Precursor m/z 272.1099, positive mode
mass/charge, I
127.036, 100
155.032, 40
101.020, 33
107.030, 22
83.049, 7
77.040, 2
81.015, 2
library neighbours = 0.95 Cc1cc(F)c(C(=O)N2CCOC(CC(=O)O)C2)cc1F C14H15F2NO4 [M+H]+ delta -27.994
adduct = [M+H]+
neutral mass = 271.1020
candidate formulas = C8H21N3O3S2 (+0.7 ppm), C13H15F2NO3 (+2.3 ppm), C9H14FN7S (+4.0 ppm); 22 CHNOPSFCl formulas within 10 ppm
formula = C13H15F2NO3
smiles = Cc1cc(C(=O)NCC2(O)CCOC2)c(F)cc1F
instrument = Bruker timsTOF Pro 2
collision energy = 60 eV
ccs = 156.3
